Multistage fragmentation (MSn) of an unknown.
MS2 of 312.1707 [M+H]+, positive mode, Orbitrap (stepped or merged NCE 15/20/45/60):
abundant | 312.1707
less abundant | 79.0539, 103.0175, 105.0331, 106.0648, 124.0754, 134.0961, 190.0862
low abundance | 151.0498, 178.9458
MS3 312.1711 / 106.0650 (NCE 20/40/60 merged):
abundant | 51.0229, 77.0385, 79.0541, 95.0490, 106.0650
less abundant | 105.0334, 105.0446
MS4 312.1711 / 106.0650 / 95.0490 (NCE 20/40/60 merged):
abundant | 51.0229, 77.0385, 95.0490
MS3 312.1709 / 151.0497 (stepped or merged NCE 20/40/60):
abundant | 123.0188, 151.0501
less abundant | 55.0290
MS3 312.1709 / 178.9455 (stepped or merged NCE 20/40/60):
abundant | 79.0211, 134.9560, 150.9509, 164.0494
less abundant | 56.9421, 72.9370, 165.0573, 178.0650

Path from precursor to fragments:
C18H22N3O2+, minus C11H14N2O2 gives C7H8N+
Suggest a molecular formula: C18H21N3O2. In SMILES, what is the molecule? Cc1cc(C)nc(NC(=O)c2ccc(C(=O)NC(C)C)cc2)c1.
